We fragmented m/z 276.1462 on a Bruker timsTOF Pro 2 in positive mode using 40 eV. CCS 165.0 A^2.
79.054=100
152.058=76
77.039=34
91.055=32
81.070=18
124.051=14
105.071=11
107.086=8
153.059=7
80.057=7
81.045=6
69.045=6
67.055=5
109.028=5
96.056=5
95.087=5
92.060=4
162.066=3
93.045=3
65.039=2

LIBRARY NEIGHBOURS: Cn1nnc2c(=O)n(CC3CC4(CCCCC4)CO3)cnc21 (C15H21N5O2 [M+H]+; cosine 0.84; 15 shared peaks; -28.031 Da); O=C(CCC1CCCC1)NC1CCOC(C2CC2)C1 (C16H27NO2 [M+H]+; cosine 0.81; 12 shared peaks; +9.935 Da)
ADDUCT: [M+H]+
CANDIDATE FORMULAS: C8H20F3N5S (-0.8 ppm), C13H17N5O2 (+2.5 ppm), C13H25NOS2 (+4.2 ppm), C10H21ClF3N3 (+4.8 ppm), C8H17F4N5O (+7.3 ppm); 12 CHNOPSFCl formulas within 10 ppm
FORMULA: C13H17N5O2
FRAGMENTS: 152.058 C5H6N5O+; 79.054 C6H7+; 77.039 C6H5+
SMILES: Cn1nnc2c(=O)n(CC3CCC4(CCC4)O3)cnc21
